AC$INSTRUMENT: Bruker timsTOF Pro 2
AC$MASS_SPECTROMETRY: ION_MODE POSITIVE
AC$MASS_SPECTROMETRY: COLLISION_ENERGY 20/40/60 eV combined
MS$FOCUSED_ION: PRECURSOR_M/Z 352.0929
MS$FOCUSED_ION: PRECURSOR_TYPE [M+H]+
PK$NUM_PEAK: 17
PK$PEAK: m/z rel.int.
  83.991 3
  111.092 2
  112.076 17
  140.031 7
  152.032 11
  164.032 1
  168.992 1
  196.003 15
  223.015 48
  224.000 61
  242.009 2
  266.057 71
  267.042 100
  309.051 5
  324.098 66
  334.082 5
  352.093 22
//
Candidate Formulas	C8H17ClF3N7OS (+0.1 ppm), C16H15F2N3O2S (+0.9 ppm), C10H23ClNO8P (+1.8 ppm), C9H12F3N9OS (+5.3 ppm), C13H19FNO7P (-7.7 ppm); 104 CHNOPSFCl formulas within 10 ppm
Formula	C16H15F2N3O2S
Smiles	CC1(C)C(=O)NCCN1C(=O)c1csc(-c2ccc(F)c(F)c2)n1
